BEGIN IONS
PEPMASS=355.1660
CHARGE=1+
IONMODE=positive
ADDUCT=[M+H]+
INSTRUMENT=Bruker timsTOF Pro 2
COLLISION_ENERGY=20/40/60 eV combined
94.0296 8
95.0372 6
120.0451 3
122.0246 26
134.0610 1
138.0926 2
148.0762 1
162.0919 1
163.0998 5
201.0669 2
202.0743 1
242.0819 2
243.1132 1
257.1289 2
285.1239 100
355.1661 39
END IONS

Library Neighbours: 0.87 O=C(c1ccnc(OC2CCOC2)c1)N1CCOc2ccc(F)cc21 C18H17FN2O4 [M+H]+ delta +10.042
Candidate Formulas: C20H22N2O4 (+2.2 ppm), C10H23FN8O3S (-3.0 ppm), C20H23ClN4 (-6.8 ppm), C25H22O2 (-9.2 ppm); 63 CHNOPSFCl formulas within 10 ppm
Formula: C20H22N2O4
Smiles: CC1(C)CN(C(=O)c2ccnc(OC3CCOC3)c2)c2ccccc2O1
Name: 2,2-dimethyl-4-[2-(oxolan-3-yloxy)pyridine-4-carbonyl]-3,4-dihydro-2H-1,4-benzoxazine
